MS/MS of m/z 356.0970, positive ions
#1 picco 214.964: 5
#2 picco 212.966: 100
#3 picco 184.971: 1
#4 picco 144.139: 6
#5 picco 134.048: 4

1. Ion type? [M+H]+
2. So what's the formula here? C15H22BrN3O2
3. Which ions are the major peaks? 212.966 C7H6BrN2O+; 144.139 C8H18NO+; 134.048 C7H6N2O+
4. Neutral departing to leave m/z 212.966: C8H17NO
5. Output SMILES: Cc1ncc(Br)cc1NC(=O)N1CCCC(CCO)CC1
6. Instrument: Bruker timsTOF Pro 2
7. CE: 40 eV
8. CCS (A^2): 177.7
